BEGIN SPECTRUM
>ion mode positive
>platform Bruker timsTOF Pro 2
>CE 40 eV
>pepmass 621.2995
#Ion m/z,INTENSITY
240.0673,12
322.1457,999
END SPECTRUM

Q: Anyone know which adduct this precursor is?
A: [2M+Na]+
Q: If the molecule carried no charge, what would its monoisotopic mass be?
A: 299.1555
Q: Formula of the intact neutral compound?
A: C15H25NO3S
Q: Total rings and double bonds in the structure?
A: 4
Q: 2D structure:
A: CC1=C(C)CN(S(=O)(=O)CC2CCC3(CCC3)O2)CC1
